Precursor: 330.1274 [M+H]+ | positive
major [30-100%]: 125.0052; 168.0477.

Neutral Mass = 329.1198
Formula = C17H19N3O2S
Fragments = 168.0477 C8H10NOS+; 125.0052 C6H5OS+
Groups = amide, furan, thiophene, pyrazole
Smiles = Cc1csc(C(=O)NCCn2nc(C)c(-c3ccco3)c2C)c1
Instrument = Orbitrap ID-X
Collision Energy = NCE 60
